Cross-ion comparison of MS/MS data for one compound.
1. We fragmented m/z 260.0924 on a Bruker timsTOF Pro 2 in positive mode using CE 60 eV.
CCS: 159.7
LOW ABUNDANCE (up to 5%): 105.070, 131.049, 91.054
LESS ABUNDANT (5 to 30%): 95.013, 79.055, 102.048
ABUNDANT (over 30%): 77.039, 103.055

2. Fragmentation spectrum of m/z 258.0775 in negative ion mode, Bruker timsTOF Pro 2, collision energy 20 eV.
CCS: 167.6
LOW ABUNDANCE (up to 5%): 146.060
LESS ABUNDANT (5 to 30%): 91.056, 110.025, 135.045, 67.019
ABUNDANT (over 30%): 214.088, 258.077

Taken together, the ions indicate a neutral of 259.0851 from 260.0924 as [M+H]+, 259.0848 from 258.0775 as [M-H]-.
- So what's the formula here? C14H13NO4
- Label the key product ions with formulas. from the [M+H]+ precursor, 103.055 C8H7+; 102.048 C8H6+; 95.013 C5H3O2+; 79.055 C6H7+; 77.039 C6H5+
- Canonical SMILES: N(CCc1ccc(C(=O)O)cc1)C(=O)c1ccoc1
